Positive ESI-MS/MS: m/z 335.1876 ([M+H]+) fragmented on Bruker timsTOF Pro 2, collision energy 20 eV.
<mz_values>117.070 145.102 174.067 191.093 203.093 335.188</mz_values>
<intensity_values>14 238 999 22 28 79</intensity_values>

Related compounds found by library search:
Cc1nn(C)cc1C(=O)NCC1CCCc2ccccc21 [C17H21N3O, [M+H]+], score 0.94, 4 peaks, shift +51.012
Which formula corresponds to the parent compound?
C20H22N4O
Suggested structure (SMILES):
Cn1ncc(C(=O)NCC2(Cc3ccccc3)CC2)c1-n1cccc1
